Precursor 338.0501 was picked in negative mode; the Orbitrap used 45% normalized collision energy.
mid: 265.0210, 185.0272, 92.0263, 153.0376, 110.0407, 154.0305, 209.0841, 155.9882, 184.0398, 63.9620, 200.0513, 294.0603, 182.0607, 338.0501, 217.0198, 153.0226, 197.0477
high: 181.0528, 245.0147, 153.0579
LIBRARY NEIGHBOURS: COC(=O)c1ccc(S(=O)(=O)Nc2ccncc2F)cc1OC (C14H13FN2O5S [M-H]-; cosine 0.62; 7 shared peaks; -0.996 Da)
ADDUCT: [M-H]-
FORMULA: C15H14FNO5S
FRAGMENTS: 265.0210 C12H8FNO3S-, 245.0147 C12H7NO3S-, 185.0272 C8H9O3S-, 155.9882 C6H4O3S-, 154.0305 C7H5FNO2-, 110.0407 C6H5FN-, 92.0263 C6H4O-, 63.9620 O2S-
GROUPS: carboxylic acid, aniline nitrogen, sulfonamide, benzene ring, aryl fluoride
SMILES: CCOc1cccc(S(=O)(=O)Nc2ccc(C(=O)O)cc2F)c1
